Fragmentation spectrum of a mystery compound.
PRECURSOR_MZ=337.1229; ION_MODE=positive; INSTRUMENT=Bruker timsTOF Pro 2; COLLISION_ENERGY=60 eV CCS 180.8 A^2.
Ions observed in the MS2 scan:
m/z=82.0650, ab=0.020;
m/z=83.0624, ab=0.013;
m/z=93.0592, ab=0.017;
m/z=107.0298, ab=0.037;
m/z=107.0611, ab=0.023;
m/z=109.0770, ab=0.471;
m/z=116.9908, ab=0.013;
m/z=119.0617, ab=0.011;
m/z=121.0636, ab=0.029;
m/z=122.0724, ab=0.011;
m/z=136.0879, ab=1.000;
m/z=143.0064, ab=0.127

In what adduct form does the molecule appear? [M+H]+. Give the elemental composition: C16H18ClFN4O. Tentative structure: CN(Cc1ccc(Cl)c(F)c1)C(=O)C1NCCc2c1cnn2C.
